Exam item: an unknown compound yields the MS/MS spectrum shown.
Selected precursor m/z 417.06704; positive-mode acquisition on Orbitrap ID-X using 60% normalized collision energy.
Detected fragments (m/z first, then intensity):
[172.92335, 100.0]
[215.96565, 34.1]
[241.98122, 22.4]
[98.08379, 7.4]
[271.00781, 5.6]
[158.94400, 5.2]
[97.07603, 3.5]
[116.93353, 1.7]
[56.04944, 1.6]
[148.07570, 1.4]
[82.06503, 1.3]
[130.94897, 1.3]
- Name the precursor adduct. [M+H]+
- Which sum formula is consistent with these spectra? C17H17BrN6O2
- Moieties: amide, tertiary amine, benzene ring, piperazine, furan, aryl bromide
- Molecular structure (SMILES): O=C(c1ccc(Br)o1)N1CCN(Cc2nnnn2-c2ccccc2)CC1
